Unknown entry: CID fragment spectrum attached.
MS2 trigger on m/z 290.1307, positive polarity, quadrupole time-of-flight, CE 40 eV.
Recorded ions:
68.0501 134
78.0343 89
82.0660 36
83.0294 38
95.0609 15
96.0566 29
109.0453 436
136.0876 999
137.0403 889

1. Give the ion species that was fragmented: [M+H]+
2. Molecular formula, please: C15H16FN3O2
3. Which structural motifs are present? ester, benzene ring, aryl fluoride
4. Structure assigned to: (4-cyclopropyl-5-methyl-4H-1,2,4-triazol-3-yl)methyl 4-fluoro-3-methylbenzoate
5. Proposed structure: Cc1cc(C(=O)OCc2nnc(C)n2C2CC2)ccc1F
